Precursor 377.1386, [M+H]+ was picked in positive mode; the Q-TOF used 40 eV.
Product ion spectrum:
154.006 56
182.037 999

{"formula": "C18H21ClN4O3", "smiles": "Cc1nc(C2(NC(=O)CN3CCOc4ccc(Cl)cc43)CCCC2)no1"}
